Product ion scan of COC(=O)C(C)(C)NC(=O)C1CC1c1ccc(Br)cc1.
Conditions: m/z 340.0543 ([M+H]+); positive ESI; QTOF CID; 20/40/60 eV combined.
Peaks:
strong (>30%): 144.058 [C10H8O+]
medium (5-30%): 115.055 [C9H7+] 116.063 [C9H8+] 118.087 [C5H12NO2+] 222.976 [C10H8BrO+] 280.034 [C13H15BrNO+]
weak (<5%): 308.029 [C14H15BrNO2+] 340.056 [C15H19BrNO3+]
